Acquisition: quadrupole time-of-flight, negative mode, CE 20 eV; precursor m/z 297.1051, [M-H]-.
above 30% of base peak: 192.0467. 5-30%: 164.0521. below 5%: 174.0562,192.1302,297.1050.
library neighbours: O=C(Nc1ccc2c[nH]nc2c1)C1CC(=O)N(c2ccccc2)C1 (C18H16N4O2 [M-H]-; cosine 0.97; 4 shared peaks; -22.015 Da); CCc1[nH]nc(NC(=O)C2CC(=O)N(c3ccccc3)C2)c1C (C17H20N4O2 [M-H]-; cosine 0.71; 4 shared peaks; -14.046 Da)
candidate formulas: C17H15FN2O2 (+2.1 ppm), C10H23N2O4PS (+2.6 ppm), C12H15F5N2O (+6.4 ppm), C12H21F2O4P (-7.3 ppm); 35 CHNOPSFCl formulas within 10 ppm
formula: C17H15FN2O2
rdbe: 11
smiles: c1(N2CC(C(=O)Nc3ccc(F)cc3)CC2=O)ccccc1
